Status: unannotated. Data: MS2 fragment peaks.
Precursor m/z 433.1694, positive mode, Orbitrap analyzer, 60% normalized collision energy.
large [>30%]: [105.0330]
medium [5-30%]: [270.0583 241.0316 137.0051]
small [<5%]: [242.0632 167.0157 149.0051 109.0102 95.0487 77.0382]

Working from [M+H]+: M = 433.1694 - 1.0073 = 432.1621 Da.
Formula: C24H24N4O2S, +0.3 ppm, RDBE 15 (one of 97 candidates at 5 ppm).
MS2 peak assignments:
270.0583 C15H12NO2S+, loss of C9H13N3
241.0316 C14H9O2S+, loss of C10H16N4
137.0051 C7H5OS+, loss of C17H20N4O
105.0330 C7H5O+, loss of C17H20N4OS; benzoyl
The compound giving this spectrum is 1-{5-BENZOYL-4H,5H,6H,7H-THIENO[3,2-C]PYRIDINE-2-CARBONYL}-4-(PYRIDIN-2-YL)PIPERAZINE, C24H24N4O2S, SMILES O=C(c1ccccc1)N1CCc2sc(C(=O)N3CCN(c4ccccn4)CC3)cc2C1.
